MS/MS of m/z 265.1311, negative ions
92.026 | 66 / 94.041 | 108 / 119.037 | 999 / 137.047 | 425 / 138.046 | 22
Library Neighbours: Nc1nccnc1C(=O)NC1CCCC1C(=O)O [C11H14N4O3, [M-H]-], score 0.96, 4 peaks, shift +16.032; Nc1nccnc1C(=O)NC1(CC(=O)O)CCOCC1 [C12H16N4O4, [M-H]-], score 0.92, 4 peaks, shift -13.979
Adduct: [M-H]-
Candidate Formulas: C12H18N4O3 (+1.8 ppm), C10H20F2N4S (+2.6 ppm), C12H26O2S2 (+3.6 ppm), C12H18F4N2 (-8.4 ppm); 11 CHNOPSFCl formulas within 10 ppm
Formula: C12H18N4O3
Smiles: CCC(CC)(CC(=O)O)NC(=O)c1nccnc1N
Name: 3-[(3-aminopyrazin-2-yl)formamido]-3-ethylpentanoic acid
Instrument: Bruker timsTOF Pro 2
Collision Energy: 40 eV
Ccs: 163.9
